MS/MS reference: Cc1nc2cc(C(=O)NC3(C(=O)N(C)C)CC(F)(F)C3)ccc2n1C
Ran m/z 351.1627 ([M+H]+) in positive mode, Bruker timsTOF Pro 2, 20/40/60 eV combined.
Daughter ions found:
moderate, 5 to 30%	145.0769 [C6H10FN2O+] 172.0877 238.0987 258.1047
major, over 30%	146.0846 [C6H11FN2O+] 173.0726 [C7H10FN2O2+] 278.1107 [C14H14F2N3O+] 306.1059 [C15H14F2N3O2+]
